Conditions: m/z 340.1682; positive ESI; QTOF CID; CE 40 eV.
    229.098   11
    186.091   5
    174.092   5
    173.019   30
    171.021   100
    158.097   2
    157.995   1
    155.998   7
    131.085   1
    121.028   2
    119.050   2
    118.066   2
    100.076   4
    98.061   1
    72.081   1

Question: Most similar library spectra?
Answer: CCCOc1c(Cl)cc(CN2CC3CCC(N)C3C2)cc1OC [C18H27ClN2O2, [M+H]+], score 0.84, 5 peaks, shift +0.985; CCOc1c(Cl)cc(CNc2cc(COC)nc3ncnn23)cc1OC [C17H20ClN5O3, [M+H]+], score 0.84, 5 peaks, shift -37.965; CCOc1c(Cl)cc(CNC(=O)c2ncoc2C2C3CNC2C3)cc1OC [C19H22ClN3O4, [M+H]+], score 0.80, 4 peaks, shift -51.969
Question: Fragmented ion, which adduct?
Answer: [M+H]+
Question: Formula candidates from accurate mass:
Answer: C9H19F6N7 (+0.9 ppm), C18H26ClNO3 (+2.4 ppm), C14H24F3N3OS (+5.0 ppm), C12H27ClN5O2P (+5.4 ppm); 44 CHNOPSFCl formulas within 10 ppm
Question: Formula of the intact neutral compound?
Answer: C18H26ClNO3
Question: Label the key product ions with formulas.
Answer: 186.091 C12H12NO+; 174.092 C11H12NO+; 171.021 C8H8ClO2+; 155.998 C7H5ClO2+; 100.076 C5H10NO+
Question: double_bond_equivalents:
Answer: 6
Question: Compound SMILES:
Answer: CCCOc1c(Cl)cc(CN2CC(C3CCOC3)C2)cc1OC
